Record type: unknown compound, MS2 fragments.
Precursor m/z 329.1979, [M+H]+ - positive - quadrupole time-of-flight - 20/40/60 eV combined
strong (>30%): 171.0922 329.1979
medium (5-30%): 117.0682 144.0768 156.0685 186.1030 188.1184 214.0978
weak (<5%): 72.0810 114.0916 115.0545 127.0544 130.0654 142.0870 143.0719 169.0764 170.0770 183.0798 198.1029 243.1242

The [M+H]+ assignment implies a neutral mass of 329.1979 - 1.0073 = 328.1906 Da.
Tolerance 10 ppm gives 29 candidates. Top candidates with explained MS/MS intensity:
C9H26FN8O2P +1.8 ppm, 87%
C18H24N4O2 +2.1 ppm, 93%
C11H21FN10O +6.8 ppm, 29%
C18H24N4O2 was retained as the molecular formula: +2.1 ppm, RDBE 9, best fragment agreement.
Fragment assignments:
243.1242 C13H15N4O+, loss of C5H10O
214.0978 C12H12N3O+, loss of C6H13NO
188.1184 C11H14N3+, loss of C7H11NO2
186.1030 C11H12N3+, loss of C7H13NO2
183.0798 C13H11O+, loss of C5H14N4O
171.0922 C11H11N2+, loss of C7H14N2O2
156.0685 C10H8N2+, loss of C8H17N2O2
114.0916 C6H12NO+, loss of C12H13N3O
72.0810 C4H10N+, loss of C14H15N3O2; valine immonium
Everything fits c1cncn1-c1ccc(C(C)NC(=O)C(NC(C)=O)C(C)C)cc1, a C18H24N4O2 molecule.
